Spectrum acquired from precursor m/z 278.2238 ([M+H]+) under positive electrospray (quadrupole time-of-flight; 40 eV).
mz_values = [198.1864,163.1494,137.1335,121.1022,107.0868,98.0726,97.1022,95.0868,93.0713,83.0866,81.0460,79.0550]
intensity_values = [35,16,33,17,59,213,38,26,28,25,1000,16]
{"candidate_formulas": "C13H28FN3O2 (-0.1 ppm), C14H32NO2P (-2.0 ppm), C16H27N3O (+4.0 ppm); 6 CHNOPSFCl formulas within 10 ppm", "formula": "C16H27N3O", "smiles": "C1CC(C(C)(C)C)CCC1CC(=O)NCc1ncc[nH]1"}
